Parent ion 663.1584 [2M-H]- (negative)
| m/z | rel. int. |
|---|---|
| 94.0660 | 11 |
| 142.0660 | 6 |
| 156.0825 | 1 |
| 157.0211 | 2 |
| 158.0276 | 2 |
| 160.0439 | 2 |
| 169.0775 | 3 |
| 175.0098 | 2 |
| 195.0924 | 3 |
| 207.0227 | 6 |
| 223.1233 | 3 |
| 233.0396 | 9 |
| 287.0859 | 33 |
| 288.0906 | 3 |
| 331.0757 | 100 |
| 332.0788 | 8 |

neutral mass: 332.0831
formula: C16H16N2O4S
precursor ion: C32H31N4O8S2-
smiles: O=C(O)C1CC2CCC1N2S(=O)(=O)c1cnc2ccccc2c1
instrument: Bruker timsTOF Pro 2
collision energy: 60 eV
ccs: 236.8
